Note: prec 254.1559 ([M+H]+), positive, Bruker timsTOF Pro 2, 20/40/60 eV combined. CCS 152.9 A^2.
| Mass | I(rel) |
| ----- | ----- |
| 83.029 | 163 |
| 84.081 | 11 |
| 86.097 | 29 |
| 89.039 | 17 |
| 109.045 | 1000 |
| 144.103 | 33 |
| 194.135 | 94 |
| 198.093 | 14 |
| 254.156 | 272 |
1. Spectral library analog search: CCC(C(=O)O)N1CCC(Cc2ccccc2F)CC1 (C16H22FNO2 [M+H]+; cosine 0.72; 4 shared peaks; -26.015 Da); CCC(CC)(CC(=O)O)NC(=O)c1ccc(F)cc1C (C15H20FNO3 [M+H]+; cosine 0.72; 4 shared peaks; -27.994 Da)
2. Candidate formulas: C11H21F2NO3 (-1.3 ppm), C14H20FNO2 (+3.2 ppm), C14H23NOS (-5.6 ppm), C9H21ClFN5 (+6.6 ppm); 7 CHNOPSFCl formulas within 10 ppm
3. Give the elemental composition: C14H20FNO2
4. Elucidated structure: CC(C)CN(CCC(=O)O)Cc1ccccc1F
5. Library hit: 3-{[(2-fluorophenyl)methyl](2-methylpropyl)amino}propanoic acid
